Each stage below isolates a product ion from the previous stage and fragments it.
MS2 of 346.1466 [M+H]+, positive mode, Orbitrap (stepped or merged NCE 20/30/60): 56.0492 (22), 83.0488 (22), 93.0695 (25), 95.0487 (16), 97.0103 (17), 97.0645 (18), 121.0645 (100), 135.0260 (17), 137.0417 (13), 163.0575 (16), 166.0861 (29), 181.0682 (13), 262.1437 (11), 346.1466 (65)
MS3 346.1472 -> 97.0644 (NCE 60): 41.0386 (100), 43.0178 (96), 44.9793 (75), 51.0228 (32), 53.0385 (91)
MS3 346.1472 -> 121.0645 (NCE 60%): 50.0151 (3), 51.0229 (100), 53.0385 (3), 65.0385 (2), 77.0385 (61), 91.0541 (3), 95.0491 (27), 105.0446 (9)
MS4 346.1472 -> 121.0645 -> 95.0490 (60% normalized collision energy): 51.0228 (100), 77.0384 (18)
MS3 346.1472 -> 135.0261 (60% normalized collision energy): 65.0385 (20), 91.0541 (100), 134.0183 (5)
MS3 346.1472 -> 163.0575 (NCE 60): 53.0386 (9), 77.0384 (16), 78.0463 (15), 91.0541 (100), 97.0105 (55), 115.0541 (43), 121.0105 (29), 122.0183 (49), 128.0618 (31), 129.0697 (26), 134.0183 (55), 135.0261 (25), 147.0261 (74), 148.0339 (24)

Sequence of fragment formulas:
C19H24NO3S+ -(C13H15NO2S)-> C6H9O+
C19H24NO3S+ -(C11H15NO2S)-> C8H9O+ -(C2H2)-> C6H7O+
C19H24NO3S+ -(C11H17NO3)-> C8H7S+
C19H24NO3S+ -(C9H13NO3)-> C10H11S+
1. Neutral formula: C19H23NO3S
2. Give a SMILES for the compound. c1(OC(C)C(=O)NCC2(c3cccs3)CCOCC2)ccccc1
